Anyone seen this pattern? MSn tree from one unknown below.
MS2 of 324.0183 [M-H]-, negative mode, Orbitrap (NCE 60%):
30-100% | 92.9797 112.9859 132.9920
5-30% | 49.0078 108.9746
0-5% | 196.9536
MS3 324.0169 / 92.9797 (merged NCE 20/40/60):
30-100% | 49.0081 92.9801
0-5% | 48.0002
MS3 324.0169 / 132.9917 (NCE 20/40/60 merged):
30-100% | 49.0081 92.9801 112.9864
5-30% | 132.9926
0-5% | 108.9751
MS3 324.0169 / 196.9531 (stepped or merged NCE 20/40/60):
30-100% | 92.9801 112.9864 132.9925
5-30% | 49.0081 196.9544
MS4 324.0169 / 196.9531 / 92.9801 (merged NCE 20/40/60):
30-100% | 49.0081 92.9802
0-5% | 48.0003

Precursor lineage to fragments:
C11H12F2NO4S2-, minus C6H11F2NO4S gives C5HS-
{"formula": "C11H13F2NO4S2", "smiles": "O=C(O)C1CCCCN1S(=O)(=O)c1cscc1C(F)F"}
